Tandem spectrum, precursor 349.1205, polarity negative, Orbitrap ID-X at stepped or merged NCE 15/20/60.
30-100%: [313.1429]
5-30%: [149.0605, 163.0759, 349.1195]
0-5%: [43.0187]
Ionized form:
[M+Cl]-
Provide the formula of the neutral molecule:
C19H22O4
Annotate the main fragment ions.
313.1429 C19H21O4-; 163.0759 C10H11O2-; 149.0605 C9H9O2-
What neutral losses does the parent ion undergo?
ClH (hydrogen chloride) to 313.1429
Unsaturation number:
9
Class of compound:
Linear diarylheptanoids
Classify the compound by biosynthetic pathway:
Shikimates and Phenylpropanoids; Diarylheptanoids
Output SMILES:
O=C(CCc1ccc(O)cc1)CC(O)CCc1ccc(O)cc1
Name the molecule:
Platyphyllonol
Organisms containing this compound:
Alnus japonica, Curcuma kwangsiensis and others
